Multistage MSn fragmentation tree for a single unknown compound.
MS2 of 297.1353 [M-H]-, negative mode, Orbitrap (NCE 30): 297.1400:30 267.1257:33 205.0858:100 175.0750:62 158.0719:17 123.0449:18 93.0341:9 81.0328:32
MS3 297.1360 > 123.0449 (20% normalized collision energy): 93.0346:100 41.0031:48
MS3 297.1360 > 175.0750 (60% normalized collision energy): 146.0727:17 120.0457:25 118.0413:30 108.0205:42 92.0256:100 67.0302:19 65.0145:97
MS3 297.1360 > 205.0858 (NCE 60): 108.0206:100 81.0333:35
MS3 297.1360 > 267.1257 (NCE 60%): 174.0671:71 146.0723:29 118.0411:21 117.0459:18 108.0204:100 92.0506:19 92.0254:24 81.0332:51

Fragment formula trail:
C16H17N4O2- -(C9H10N4)-> C7H7O2-
C16H17N4O2- -(C7H8NO)-> C9H9N3O-
C16H17N4O2- -(C6H6N)-> C10H11N3O2-
C16H17N4O2- -(CH2O)-> C15H15N4O-
Formula	C16H18N4O2
Smiles	O=C(Nc1cnn(Cc2ccncc2)c1)C1CC12CCOC2
